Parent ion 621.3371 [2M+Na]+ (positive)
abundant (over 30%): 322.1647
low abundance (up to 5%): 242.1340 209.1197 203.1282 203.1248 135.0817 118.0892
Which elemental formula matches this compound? C16H21N5O. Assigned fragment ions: 322.1647 C16H21N5NaO+. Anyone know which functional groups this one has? amide, tertiary amine, pyridine, piperazine, imidazole. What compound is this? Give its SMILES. CCN1CCN(C(=O)Cc2ccncc2)CC1c1ncc[nH]1. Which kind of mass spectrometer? Bruker timsTOF Pro 2. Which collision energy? stepped 20/40/60 eV. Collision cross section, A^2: 242.3.
